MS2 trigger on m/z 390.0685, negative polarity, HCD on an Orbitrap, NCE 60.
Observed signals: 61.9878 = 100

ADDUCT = [M+Cl]-
NEUTRAL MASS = 355.0991
PRECURSOR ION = C18H17ClN3O3S-
FORMULA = C18H17N3O3S
RDBE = 12
GROUPS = amide; aniline nitrogen; sulfonamide; benzene ring; pyridine
SMILES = CNC(=O)c1ccc(S(=O)(=O)N(C)c2cccc3cccnc23)cc1
